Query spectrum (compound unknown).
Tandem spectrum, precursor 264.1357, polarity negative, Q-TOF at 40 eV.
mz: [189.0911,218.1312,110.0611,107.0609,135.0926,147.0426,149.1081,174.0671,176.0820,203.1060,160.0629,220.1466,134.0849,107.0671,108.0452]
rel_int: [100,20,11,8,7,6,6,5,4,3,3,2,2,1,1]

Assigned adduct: [M-H]-. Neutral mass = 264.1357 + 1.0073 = 265.1430 Da.
Candidate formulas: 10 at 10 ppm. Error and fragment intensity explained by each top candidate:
C13H19N3O3 +1.3 ppm, 99%
C11H24NO4P -5.0 ppm, 88%
C7H20N7O2P +5.2 ppm, 95%
C11H16FN7 -8.1 ppm, 87%
The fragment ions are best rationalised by C13H19N3O3 (delta +1.3 ppm, RDBE 6).
The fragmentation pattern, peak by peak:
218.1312 C12H16N3O-, loss of formic acid (or H2O + CO) (CH2O2)
176.0820 C9H10N3O-, loss of C4H8O2
174.0671 C9H8N3O-, loss of C4H10O2
160.0629 C9H8N2O-, loss of C4H10NO2
135.0926 C8H11N2-, loss of C5H7NO3
Explained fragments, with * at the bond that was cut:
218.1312 *CN(CC)C(=O)c1cnc(C)nc1C(C)C
135.0926 *c1cnc(C)nc1C(C)C
Identity: 2-{N-ethyl-1-[2-methyl-4-(propan-2-yl)pyrimidin-5-yl]formamido}acetic acid, C13H19N3O3, structure CCN(CC(=O)O)C(=O)c1cnc(C)nc1C(C)C.
